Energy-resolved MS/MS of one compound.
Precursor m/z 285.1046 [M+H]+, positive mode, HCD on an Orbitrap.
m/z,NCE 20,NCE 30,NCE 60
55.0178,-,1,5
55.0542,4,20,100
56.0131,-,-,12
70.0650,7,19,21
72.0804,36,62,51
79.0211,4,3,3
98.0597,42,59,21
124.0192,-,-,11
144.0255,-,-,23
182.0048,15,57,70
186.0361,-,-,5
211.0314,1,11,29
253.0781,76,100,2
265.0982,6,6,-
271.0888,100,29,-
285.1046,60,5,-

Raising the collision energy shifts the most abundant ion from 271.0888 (C12H13F2N2O3+) to 55.0542 (C4H7+).
Fragments: 271.0888 C12H13F2N2O3+, 253.0781 C12H11F2N2O2+, 211.0314 C9H5F2N2O2+, 182.0048 C8H2F2NO2+, 144.0255 C6H4F2NO+, 98.0597 C5H8NO+, 72.0804 C4H10N+, 70.0650 C4H8N+
Formula: C13H14F2N2O3
Smiles: COC(=O)c1c(F)ccc(NC(=O)N2CCCC2)c1F
